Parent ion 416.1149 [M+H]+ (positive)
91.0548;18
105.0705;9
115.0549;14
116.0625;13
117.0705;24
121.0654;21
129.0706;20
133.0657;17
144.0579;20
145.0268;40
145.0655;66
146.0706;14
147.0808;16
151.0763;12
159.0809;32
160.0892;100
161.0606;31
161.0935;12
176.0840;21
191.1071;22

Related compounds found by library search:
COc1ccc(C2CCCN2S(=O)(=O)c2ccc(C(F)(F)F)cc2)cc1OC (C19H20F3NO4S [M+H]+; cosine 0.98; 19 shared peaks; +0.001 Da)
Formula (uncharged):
C19H20F3NO4S
Major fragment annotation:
191.1071 C12H15O2+, 159.0809 C11H11O+, 145.0268 C7H4F3+
SMILES:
COc1ccc(C2CCCN2S(=O)(=O)c2ccccc2C(F)(F)F)cc1OC
What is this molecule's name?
2-(3,4-dimethoxyphenyl)-1-[2-(trifluoromethyl)benzenesulfonyl]pyrrolidine
MS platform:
Bruker timsTOF Pro 2
Collision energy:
60 eV
CCS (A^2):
178.8
